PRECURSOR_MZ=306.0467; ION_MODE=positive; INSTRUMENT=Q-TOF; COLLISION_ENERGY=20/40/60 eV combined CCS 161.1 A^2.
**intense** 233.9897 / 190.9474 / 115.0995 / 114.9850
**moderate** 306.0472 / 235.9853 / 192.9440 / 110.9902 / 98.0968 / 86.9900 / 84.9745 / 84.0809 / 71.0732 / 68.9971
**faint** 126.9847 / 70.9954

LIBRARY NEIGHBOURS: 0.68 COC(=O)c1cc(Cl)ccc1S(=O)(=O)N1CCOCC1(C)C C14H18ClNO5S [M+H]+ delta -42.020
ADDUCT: [M+H]+
FORMULA: C11H15NO5S2
FRAGMENTS: 233.9897 C7H8NO4S2+; 190.9474 C5H3O4S2+; 115.0995 C6H13NO+; 114.9850 C4H3O2S+; 110.9902 C5H3OS+; 98.0968 C6H12N+; 84.0809 C5H10N+; 71.0732 C4H9N+
SMILES: CC1OCCN(S(=O)(=O)c2ccc(C(=O)O)s2)C1C
NAME: 5-[(2,3-dimethylmorpholin-4-yl)sulfonyl]thiophene-2-carboxylic acid
